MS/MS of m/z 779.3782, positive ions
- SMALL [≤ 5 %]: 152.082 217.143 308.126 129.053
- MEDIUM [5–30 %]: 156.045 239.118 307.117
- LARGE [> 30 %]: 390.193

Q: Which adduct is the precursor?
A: [2M+H]+
Q: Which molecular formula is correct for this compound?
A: C22H23N5O2
Q: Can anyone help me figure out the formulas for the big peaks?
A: 390.193 C22H24N5O2+, 239.118 C15H15N2O+, 156.045 C10H6NO+
Q: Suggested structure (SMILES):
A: O=C(c1cncc2ccccc12)N1CCCC(n2ncc(N3CCC3)cc2=O)C1
Q: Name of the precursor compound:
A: 5-(azetidin-1-yl)-2-[1-(isoquinoline-4-carbonyl)piperidin-3-yl]-2,3-dihydropyridazin-3-one
Q: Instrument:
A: Bruker timsTOF Pro 2
Q: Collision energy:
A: 60 eV
Q: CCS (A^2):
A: 281.6
